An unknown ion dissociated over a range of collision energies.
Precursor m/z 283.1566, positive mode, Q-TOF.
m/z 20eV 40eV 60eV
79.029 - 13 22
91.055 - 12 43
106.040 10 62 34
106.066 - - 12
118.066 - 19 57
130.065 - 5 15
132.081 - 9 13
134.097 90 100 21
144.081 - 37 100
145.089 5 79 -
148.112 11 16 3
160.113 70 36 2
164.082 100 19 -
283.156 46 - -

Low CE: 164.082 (C8H10N3O+) most intense. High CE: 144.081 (C10H10N+) most intense.
ADDUCT	[M+H]+
FORMULA	C16H18N4O
SMILES	C(=O)(c1cnccn1)N1Cc2ccccc2N(C)CC1C
